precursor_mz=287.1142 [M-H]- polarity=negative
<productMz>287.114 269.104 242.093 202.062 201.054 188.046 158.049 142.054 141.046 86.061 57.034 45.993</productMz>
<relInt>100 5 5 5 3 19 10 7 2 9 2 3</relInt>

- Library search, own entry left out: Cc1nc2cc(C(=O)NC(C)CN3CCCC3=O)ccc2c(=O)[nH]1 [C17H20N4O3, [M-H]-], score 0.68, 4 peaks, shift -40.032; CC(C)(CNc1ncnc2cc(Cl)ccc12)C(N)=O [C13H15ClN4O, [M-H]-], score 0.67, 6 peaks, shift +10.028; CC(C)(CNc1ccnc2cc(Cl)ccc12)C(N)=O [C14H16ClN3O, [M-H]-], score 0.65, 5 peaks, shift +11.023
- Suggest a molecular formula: C14H16N4O3
- Which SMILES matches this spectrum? O=C(N)C(C)(C)CNc1ccnc2c([N+](=O)[O-])cccc12
- Which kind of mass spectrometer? Orbitrap ID-X, MSn scans merged into one pseudo-MS2
- Energy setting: NCE 20/40/45/60 merged
